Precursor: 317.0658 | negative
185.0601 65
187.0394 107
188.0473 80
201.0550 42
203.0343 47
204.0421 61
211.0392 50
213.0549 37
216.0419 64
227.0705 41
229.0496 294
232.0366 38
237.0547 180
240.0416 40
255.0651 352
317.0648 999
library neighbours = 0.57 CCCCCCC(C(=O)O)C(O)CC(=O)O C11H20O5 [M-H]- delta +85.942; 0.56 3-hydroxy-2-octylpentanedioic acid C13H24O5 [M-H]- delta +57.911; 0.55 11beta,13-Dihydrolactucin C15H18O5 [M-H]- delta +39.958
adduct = [M-H]-
formula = C16H14O7
class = Naphthopyrans / Naphthopyranones
np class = Polyketides; Naphthalenes
smiles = CC1OC(CC(=O)O)CC23OC12C(=O)c1c(O)cccc1C3=O
name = Nanaomycin E
instrument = Orbitrap ID-X
collision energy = NCE 20%
